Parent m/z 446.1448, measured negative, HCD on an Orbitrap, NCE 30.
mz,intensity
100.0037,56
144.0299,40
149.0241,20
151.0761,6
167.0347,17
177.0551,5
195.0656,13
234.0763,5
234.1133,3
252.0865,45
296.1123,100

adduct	[M-H]-
formula	C22H25NO9
class	Phenylpropanoids and polyketides / Depsides and depsidones
smiles	c1c(OC(=O)c2c(C)c(C)c(O)c(C)c2O)cc(C)c(C(=O)NC(C(=O)O)C(C)O)c1O
name	2-[[4-(2,4-dihydroxy-3,5,6-trimethylbenzoyl)oxy-2-hydroxy-6-methylbenzoyl]amino]-3-hydroxybutanoic acid
